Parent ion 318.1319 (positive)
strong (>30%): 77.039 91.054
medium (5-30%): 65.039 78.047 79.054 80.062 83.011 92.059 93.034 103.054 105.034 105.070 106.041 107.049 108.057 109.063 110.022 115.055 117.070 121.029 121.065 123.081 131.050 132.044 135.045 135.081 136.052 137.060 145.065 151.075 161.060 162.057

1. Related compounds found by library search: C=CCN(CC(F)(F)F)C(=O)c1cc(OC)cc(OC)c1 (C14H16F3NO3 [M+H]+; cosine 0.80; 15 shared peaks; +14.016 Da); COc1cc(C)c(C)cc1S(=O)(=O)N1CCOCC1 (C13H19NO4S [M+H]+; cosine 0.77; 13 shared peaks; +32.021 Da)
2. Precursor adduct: [M+H]+
3. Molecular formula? C15H18F3NO3
4. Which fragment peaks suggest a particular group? 77.039 = phenyl
5. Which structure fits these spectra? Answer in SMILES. C=CCN(CC(F)(F)F)C(=O)c1cc(OC)c(C)c(OC)c1
6. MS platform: Bruker timsTOF Pro 2
7. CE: 60 eV
8. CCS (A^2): 168.4
